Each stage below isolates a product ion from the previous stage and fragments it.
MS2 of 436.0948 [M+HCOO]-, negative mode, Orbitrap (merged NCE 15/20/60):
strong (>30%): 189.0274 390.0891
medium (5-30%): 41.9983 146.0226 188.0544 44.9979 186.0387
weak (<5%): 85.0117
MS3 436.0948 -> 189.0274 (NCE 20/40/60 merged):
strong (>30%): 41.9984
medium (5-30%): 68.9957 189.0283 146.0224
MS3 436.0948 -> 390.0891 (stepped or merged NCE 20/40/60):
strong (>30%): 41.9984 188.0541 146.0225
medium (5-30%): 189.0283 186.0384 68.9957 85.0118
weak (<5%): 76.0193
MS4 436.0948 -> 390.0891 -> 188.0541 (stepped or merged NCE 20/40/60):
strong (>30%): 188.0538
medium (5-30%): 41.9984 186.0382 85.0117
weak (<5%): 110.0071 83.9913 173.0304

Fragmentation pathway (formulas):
C20H17F3N3O3S- -(CH2O2)-> C19H15F3N3OS- -(C8H5F3N2O)-> C11H10NS-
Write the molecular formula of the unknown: C19H16F3N3OS
In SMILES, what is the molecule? Cc1sc(CCNC(=O)c2ccc(C(F)(F)F)nc2)nc1-c1ccccc1
